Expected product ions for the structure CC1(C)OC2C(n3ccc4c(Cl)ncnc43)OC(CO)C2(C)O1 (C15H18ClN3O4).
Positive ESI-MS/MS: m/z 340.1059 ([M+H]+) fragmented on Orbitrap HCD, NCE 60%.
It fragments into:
154.016 100 C6H5ClN3+
136.050 5
118.040 12 C6H4N3+
111.044 3 C6H7O2+
99.044 3 C5H7O2+
83.049 29 C5H7O+
55.054 19 C4H7+
43.018 2 C2H3O+
